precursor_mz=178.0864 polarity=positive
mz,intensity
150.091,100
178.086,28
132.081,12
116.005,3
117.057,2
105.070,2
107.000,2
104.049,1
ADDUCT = [M+H]+
NEUTRAL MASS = 177.0790
FORMULA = C10H11NO2
PRECURSOR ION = C10H12NO2+
NEUTRAL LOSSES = CO (carbon monoxide) to 150.091; CH2O2 (formic acid (or H2O + CO)) to 132.081
SMILES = O=C(O)c1ccc2c(n1)CCCC2
INSTRUMENT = Orbitrap ID-X
COLLISION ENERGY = NCE 30
